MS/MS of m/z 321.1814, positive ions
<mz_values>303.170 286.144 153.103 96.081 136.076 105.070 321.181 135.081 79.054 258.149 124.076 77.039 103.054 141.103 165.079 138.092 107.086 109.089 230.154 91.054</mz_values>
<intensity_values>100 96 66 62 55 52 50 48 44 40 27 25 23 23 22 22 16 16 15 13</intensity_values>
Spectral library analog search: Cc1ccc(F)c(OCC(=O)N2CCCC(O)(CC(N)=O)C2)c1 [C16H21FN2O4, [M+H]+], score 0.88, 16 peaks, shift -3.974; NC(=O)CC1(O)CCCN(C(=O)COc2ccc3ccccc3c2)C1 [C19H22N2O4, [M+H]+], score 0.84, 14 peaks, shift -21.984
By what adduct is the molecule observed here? [M+H]+
State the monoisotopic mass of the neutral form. 320.1736
Chemical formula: C17H24N2O4
Assign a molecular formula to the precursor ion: C17H25N2O4+
Neutral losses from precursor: H2O (water) to 303.170
Proposed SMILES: CCc1ccc(OCC(=O)N2CCCC(O)(CC(N)=O)C2)cc1
Instrument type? Bruker timsTOF Pro 2
Collision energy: stepped 20/40/60 eV
CCS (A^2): 179.7
